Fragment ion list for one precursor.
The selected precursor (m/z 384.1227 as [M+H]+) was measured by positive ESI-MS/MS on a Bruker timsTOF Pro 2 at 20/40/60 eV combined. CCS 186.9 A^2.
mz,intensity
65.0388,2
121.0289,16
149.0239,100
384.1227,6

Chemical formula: C16H21N3O6S
So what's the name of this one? 4-{[4-(1,3-dioxaindane-5-carbonyl)piperazin-1-yl]sulfonyl}morpholine
Structure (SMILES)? O=C(c1ccc2c(c1)OCO2)N1CCN(S(=O)(=O)N2CCOCC2)CC1
